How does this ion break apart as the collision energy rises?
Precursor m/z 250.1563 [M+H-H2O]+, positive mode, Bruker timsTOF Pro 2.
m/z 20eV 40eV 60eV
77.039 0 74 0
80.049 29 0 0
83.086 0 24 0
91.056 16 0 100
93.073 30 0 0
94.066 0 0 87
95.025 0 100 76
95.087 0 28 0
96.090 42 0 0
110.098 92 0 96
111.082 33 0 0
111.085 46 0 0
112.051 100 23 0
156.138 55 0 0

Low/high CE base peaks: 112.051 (C4H6N3O+) / 91.056 (C7H7+).
1. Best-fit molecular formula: C13H21N3O3
2. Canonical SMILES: CCOC1CC(O)(CNC(=O)c2cn[nH]c2)C1(C)C
